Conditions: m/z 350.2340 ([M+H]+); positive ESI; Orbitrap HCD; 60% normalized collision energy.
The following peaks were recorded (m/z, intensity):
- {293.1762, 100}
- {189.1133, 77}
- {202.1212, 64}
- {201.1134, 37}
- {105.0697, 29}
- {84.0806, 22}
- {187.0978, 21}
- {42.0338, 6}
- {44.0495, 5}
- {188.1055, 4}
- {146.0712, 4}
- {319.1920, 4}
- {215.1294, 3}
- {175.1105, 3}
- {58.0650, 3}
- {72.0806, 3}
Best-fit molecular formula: C21H27N5
Give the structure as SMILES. c1ccc(CCn2c(C)c(C)c3c(N4CCN(C)CC4)ncnc32)cc1
Compound: 5,6-dimethyl-4-(4-methyl-1-piperazinyl)-7-(2-phenylethyl)-7H-pyrrolo[2,3-d]pyrimidine
